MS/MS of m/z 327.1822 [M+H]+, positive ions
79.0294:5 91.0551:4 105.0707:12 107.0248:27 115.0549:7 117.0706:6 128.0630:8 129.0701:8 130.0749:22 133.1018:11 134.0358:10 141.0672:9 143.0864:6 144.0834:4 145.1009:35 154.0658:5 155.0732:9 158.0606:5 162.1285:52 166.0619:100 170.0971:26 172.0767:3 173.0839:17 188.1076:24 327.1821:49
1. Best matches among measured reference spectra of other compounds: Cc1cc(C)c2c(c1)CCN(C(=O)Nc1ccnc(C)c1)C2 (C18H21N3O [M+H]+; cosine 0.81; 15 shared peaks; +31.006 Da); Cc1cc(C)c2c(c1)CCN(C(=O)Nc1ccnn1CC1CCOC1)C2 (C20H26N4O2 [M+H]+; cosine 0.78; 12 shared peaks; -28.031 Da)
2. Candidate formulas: C18H22N4O2 (+2.0 ppm), C12H24F2N4O4 (-5.0 ppm), C10H27ClN8S (-5.7 ppm), C13H28FN2O4P (-6.6 ppm), C11H19FN10O (+6.7 ppm); 33 CHNOPSFCl formulas within 10 ppm
3. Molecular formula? C18H22N4O2
4. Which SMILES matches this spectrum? N(C(=O)N1CCc2c(C)cc(C)cc2C1)c1cc(COC)ncn1
5. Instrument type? Bruker timsTOF Pro 2
6. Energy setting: 20/40/60 eV combined
7. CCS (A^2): 187.5
